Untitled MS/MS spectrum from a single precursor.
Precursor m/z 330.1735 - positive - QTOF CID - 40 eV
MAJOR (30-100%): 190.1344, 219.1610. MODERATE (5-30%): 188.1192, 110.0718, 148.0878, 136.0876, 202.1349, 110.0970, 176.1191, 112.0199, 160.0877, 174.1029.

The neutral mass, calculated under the [M+H]+ assumption, is 330.1735 - 1.0073 = 329.1662 Da.
A 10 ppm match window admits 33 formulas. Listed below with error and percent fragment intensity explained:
C19H24ClN3 +1.1 ppm, 100%
C17H20FN5O +3.1 ppm, 100%
C20H19N5 +6.6 ppm, 100%
Although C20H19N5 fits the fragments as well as C17H20FN5O does, the formula is C17H20FN5O (+3.1 ppm, RDBE 10).
Peak-by-peak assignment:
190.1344 C11H16N3+, loss of C6H5FN2O
174.1029 C10H12N3+, loss of C7H9FN2O
112.0199 C5H3FNO+, loss of C12H18N4
110.0970 C7H12N+, loss of C10H9FN4O
110.0718 C5H8N3+, loss of C12H13FN2O
Cleavage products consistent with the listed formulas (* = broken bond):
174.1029 *C(c1nc(C2CC2)n[nH]1)C(*)C1CC1
112.0199 *C(=O)c1cc(F)c[nH]1
110.0970 *C1CN(*)CC1C1CC1
110.0718 *c1nc(C2CC2)n[nH]1
Match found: C17H20FN5O / C1CC1c1n[nH]c(C2CN(C(=O)c3cc(F)c[nH]3)CC2C2CC2)n1
